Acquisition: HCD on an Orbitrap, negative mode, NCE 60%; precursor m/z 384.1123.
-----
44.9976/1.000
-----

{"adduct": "[M+HCOO]-", "candidate_formulas": "C19H18ClN3O (+0.8 ppm), C11H19ClF5N3O (+1.2 ppm), C17H17N5OS (-3.8 ppm); 33 CHNOPSFCl formulas within 5 ppm", "formula": "C19H18ClN3O", "smiles": "Clc1cccc(-n2cccc2CC(=O)NC(C)c2cccnc2)c1"}
